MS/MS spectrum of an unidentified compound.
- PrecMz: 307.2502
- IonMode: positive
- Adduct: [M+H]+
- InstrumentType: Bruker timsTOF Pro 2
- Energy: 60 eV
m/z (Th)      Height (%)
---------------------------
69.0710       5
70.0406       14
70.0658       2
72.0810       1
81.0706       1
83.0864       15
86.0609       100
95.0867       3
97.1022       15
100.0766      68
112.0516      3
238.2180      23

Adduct [M+H]+ -> M = 307.2502 - 1.0073 = 306.2429 Da
Entry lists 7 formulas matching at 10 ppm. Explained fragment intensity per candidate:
C14H31FN4O2 -0.6 ppm, 84%
C15H35N2O2P -2.3 ppm, 89%
C17H30N4O +3.1 ppm, 100%
C14H34N4OS -7.9 ppm, 82%
Most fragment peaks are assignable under C17H30N4O, so it is kept (+3.1 ppm, RDBE 5).
Sub-formulas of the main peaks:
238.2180 C15H28NO+, loss of C2H3N3
100.0766 C5H10NO+, loss of C12H21N3; methylene-morpholinium
97.1022 C7H13+, loss of C10H18N4O
86.0609 C4H8NO+, loss of C13H23N3
83.0864 C6H11+, loss of C11H20N4O
70.0406 C2H4N3+, loss of C15H27NO
69.0710 C5H9+, loss of C12H22N4O
Explained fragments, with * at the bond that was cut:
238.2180 *C1COCCN1CC1CCC(C(C)(C)C)CC1
100.0766 *CN1CCOCC1*
86.0609 *C1COCCN1*
70.0406 *c1nc[nH]n1
Output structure CC(C)(C)C1CCC(CN2CCOCC2c2nc[nH]n2)CC1, formula C17H30N4O.
